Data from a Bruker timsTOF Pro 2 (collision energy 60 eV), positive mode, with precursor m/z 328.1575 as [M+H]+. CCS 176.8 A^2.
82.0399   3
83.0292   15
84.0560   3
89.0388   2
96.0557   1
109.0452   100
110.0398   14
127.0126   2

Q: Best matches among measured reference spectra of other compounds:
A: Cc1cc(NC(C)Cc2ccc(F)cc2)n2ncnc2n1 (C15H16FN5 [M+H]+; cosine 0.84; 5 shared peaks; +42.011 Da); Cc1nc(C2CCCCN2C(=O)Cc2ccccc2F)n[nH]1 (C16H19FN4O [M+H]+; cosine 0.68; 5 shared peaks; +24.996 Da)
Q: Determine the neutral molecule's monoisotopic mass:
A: 327.1495
Q: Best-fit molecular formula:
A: C17H18FN5O
Q: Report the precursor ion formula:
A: C17H19FN5O+
Q: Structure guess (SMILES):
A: O=C(NCCn1cccc1)Nc1ccnn1Cc1ccc(F)cc1
